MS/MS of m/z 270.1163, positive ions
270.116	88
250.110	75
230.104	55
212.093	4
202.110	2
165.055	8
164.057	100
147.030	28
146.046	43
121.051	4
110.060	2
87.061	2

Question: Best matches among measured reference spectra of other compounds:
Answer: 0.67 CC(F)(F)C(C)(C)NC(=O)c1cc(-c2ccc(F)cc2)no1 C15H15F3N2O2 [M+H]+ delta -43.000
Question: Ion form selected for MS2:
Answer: [M+H]+
Question: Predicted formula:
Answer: C11H13F2N5O
Question: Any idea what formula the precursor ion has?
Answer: C11H14F2N5O+
Question: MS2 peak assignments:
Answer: 250.110 C11H13FN5O+; 230.104 C11H12N5O+; 164.057 C6H6N5O+; 147.030 C6H3N4O+; 146.046 C6H4N5+
Question: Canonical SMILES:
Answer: CC(F)(F)C(C)(C)NC(=O)c1nc2ncccn2n1
Question: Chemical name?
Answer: N-(3,3-difluoro-2-methylbutan-2-yl)-[1,2,4]triazolo[1,5-a]pyrimidine-2-carboxamide
Question: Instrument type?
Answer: Bruker timsTOF Pro 2
Question: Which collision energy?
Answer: 20 eV
Question: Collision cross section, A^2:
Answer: 160.3
